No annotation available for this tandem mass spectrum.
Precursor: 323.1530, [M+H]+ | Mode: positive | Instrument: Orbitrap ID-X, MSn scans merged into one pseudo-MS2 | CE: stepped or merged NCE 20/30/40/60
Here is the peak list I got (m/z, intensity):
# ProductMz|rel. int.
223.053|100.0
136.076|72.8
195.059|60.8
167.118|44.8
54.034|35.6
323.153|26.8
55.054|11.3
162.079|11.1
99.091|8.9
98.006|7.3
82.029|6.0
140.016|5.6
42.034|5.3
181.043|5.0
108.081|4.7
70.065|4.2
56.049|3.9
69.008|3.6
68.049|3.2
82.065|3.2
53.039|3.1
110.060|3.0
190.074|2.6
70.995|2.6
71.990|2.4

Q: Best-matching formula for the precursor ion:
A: C15H23N4O2S+
Q: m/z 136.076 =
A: C8H10NO+
Q: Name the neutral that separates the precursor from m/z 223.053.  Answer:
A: C5H12N2
Q: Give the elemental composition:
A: C15H22N4O2S
Q: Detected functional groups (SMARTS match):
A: amide; tertiary amine; thioether; piperazine; pyrimidine
Q: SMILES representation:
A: Cc1nc2n(c(=O)c1C)C(CC(=O)N1CCN(C)CC1)CS2
